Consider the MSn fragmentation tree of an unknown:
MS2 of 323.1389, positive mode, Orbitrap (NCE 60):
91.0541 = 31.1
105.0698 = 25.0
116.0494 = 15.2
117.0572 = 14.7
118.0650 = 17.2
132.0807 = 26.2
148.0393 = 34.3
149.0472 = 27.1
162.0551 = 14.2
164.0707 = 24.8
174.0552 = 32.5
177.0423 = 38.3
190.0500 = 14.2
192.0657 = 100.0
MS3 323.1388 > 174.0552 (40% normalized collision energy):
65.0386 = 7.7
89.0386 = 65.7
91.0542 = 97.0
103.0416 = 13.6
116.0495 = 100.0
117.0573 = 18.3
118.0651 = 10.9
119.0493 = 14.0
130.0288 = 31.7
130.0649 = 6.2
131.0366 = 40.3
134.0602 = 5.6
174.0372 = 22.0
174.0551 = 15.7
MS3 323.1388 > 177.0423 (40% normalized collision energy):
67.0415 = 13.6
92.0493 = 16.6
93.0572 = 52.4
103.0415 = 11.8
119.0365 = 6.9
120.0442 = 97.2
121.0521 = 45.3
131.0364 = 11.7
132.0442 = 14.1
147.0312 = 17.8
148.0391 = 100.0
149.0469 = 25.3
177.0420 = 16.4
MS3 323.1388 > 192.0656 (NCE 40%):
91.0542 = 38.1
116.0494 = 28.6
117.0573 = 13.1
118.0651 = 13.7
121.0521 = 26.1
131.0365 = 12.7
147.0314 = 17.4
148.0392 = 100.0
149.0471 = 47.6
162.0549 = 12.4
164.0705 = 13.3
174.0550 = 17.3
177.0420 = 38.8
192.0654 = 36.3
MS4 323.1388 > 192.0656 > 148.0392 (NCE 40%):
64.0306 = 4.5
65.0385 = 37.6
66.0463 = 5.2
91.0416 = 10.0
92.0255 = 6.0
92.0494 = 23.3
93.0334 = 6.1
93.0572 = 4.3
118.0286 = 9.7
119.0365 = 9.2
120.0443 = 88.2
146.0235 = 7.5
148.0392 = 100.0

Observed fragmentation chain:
C19H19N2O3+ -(C9H11NO)-> C10H8NO2+
C19H19N2O3+ -(C10H12N)-> C9H7NO3+
C19H19N2O3+ -(C9H9N)-> C10H10NO3+ -(C2H4O)-> C8H6NO2+
1. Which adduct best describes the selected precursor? [M+H]+
2. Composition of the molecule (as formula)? C19H18N2O3
3. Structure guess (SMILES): COc1ccc2c(c1OC)C(=O)N1N=C(c3ccc(C)cc3)CC21
4. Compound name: 6,7-dimethoxy-2-(4-methylphenyl)-3,3a-dihydro-8H-pyrazolo[5,1-a]isoindol-8-one
